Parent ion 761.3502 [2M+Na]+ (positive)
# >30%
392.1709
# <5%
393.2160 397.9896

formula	C19H23N5O3
precursor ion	C38H46N10NaO6+
instrument	Bruker timsTOF Pro 2
collision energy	40 eV
ccs	274.1
